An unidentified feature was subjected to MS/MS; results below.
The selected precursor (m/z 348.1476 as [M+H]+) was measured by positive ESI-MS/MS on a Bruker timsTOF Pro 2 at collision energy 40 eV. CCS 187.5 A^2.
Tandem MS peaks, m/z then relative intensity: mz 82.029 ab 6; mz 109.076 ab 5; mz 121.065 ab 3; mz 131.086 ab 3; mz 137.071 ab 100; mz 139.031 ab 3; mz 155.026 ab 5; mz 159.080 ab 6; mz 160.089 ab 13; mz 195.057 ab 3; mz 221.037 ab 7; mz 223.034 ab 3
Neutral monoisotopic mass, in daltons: 347.1401. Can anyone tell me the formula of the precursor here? C18H23ClN3O2+. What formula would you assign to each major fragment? 221.037 C12H10ClO2+, 195.057 C11H12ClO+, 159.080 C11H11O+, 155.026 C8H8ClO+, 137.071 C7H9N2O+, 121.065 C8H9O+, 109.076 C6H9N2+, 82.029 C4H4NO+. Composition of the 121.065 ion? C8H9O+. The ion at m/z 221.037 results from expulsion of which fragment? C6H13N3. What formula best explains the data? C18H22ClN3O2. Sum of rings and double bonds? 9. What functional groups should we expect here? amide; phenol; benzene ring; pyrrolidine; pyrazole; aryl chloride. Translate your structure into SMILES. CCc1nn(C)cc1C(=O)N1CCC(c2cc(C)c(Cl)cc2O)C1.
